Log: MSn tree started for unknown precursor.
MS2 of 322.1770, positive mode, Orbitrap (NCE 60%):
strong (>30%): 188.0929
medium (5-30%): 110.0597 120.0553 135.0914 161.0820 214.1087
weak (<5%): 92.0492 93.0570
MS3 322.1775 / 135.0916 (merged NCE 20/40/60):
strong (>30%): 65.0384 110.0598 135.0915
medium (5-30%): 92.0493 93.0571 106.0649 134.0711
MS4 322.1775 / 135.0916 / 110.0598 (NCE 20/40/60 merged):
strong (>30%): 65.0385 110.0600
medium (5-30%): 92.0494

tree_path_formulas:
C17H20N7+, minus C9H9N5 gives C8H11N2+
Adduct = [M+H]+
Formula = C17H19N7
Smiles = c1ccc(CN2CCN(c3ccc(-n4cccn4)nn3)CC2)nc1
